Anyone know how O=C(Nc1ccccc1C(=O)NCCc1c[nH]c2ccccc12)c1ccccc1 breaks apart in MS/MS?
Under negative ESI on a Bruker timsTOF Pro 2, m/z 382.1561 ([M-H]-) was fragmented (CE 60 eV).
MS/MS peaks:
|#|m/e|Abund|Annotation|
|:-:|:-:|:-:|:-:|
|1|221.073|100|C14H9N2O-|
|2|196.077|6|C13H10NO-|
|3|194.061|12|C13H8NO-|
|4|166.066|3|C12H8N-|
|5|143.025|5|C8H3N2O-|
|6|92.051|3|C6H6N-|
CCS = 184.6
